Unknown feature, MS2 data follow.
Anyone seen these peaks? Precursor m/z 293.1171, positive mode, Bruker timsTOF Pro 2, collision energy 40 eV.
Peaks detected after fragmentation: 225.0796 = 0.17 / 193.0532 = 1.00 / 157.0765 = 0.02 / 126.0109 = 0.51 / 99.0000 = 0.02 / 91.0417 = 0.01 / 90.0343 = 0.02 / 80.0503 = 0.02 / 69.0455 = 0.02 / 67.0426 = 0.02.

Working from [M+H]+: M = 293.1171 - 1.0073 = 292.1098 Da.
Of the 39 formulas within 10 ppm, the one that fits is C14H17ClN4O (+2.5 ppm, RDBE 8).
Major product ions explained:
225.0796 C11H14ClN2O+, loss of C3H4N2
193.0532 C10H10ClN2+, loss of C4H8N2O
126.0109 C6H5ClN+, loss of C8H13N3O
Name: 3-chloro-4-{[(4R)-2-(1H-imidazol-2-yl)-4-methoxypyrrolidin-1-yl]methyl}pyridine; Formula: C14H17ClN4O; SMILES: Clc1cnccc1CN1CC(OC)CC1c1ncc[nH]1
